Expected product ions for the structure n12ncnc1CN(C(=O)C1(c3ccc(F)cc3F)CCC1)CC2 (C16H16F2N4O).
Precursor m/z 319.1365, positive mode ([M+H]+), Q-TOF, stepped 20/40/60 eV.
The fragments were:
119.0299 78
123.0672 152
127.0361 156 C7H5F2+
133.0456 50
139.0362 348 C8H5F2+
141.0518 44 C8H7F2+
151.0362 37 C9H5F2+
153.0516 121 C9H7F2+
167.0675 65 C10H9F2+
194.0784 76 C11H10F2N+
222.0734 60 C12H10F2NO+
243.1053 29
263.1110 28 C13H13F2N4+
291.1063 371 C14H13F2N4O+
319.1377 999 C16H17F2N4O+
Collision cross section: 169.3
